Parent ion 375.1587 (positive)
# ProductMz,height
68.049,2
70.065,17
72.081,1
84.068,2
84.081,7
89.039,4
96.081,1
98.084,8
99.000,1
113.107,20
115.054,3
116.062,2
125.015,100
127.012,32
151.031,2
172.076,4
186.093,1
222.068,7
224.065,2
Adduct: [M+H]+. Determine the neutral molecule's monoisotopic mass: 374.1510. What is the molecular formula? C19H23ClN4O2. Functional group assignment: amide; tertiary amine; benzene ring; piperazine; aryl chloride. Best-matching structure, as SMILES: C1CN(C(C)c2nc(C3CC3)no2)CCN1C(=O)Cc1ccccc1Cl. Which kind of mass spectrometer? Bruker timsTOF Pro 2. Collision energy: 60 eV. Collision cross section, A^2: 190.0.
